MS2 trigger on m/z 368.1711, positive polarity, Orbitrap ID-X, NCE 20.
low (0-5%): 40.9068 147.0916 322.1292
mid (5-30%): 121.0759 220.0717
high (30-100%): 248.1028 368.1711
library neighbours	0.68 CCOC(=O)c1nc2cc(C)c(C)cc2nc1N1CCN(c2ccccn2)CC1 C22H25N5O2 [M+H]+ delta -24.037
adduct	[M+H]+
neutral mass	367.1644
candidate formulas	C19H29NO2S2 (-0.4 ppm), C15H26FNO8 (-1.1 ppm), C19H21N5O3 (-1.7 ppm); 30 CHNOPSFCl formulas within 5 ppm
formula	C19H21N5O3
smiles	CCOC(=O)c1c(C)oc2ncnc(N3CCN(c4ccccn4)CC3)c12
name	ETHYL 6-METHYL-4-[4-(PYRIDIN-2-YL)PIPERAZIN-1-YL]FURO[2,3-D]PYRIMIDINE-5-CARBOXYLATE
